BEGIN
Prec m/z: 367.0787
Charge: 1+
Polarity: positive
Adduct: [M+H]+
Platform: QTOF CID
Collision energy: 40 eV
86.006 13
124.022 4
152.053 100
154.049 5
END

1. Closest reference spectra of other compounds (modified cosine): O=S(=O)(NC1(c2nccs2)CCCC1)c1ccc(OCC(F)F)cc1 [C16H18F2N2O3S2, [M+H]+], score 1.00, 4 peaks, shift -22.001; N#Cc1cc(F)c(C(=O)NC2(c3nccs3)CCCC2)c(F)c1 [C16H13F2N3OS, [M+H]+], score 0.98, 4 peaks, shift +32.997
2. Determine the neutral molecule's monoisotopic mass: 366.0708
3. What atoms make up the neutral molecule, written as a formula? C16H18N2O4S2
4. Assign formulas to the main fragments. 152.053 C8H10NS+, 124.022 C6H6NS+, 86.006 C3H4NS+
5. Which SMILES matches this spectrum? O=S(=O)(NC1(c2nccs2)CCCC1)c1ccc2c(c1)OCCO2
6. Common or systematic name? N-[1-(1,3-thiazol-2-yl)cyclopentyl]-2,3-dihydro-1,4-benzodioxine-6-sulfonamide
